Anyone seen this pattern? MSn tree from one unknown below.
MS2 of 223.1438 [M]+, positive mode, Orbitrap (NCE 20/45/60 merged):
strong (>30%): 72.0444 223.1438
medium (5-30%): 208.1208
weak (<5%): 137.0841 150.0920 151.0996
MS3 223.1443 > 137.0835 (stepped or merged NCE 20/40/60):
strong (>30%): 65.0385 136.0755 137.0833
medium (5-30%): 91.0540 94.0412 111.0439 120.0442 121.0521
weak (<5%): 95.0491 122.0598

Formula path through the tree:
C12H19N2O2+ -(C4H8NO)-> C8H11NO+
Write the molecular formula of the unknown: C12H19N2O2+
What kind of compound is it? Phenoxy compounds
Structure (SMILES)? CN(C)C(=O)Oc1cccc([N+](C)(C)C)c1
Name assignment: Neostigmine
